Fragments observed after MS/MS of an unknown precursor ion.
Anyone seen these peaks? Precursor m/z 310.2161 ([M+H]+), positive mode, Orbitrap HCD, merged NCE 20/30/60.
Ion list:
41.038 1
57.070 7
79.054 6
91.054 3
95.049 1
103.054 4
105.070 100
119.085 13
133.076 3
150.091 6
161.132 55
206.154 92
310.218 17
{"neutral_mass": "309.2093", "precursor_ion": "C21H28NO+", "fragments": "206.154 C13H20NO+, 161.132 C12H17+, 105.070 C8H9+", "diagnostic_ions": "91.054 = benzyl/tropylium; 57.070 = butyl cation", "formula": "C21H27NO", "rdbe": "9", "groups": "amide; benzene ring", "smiles": "CC(C)Cc1ccc(C(C)C(=O)NC(C)c2ccccc2)cc1"}
